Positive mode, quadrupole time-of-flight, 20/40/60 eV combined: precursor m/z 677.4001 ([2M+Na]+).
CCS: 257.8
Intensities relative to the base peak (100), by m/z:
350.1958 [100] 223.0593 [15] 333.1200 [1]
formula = C18H25N5O
precursor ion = C36H50N10NaO2+
fragments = 350.1958 C18H25N5NaO+, 223.0593 C10H8N4NaO+
groups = urea; pyridine; pyrazole
smiles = CCC1CCCN(C(=O)Nc2ccnn2Cc2ccccn2)CC1
